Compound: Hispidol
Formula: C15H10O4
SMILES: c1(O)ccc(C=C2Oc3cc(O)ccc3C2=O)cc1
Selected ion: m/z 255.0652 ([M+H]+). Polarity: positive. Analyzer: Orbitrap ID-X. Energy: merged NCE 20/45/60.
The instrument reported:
mass: [91.0540, 137.0232, 152.0619, 153.0697, 181.0648, 199.0755, 209.0601, 255.0654]
abundance: [20, 30, 6, 8, 14, 37, 8, 100]
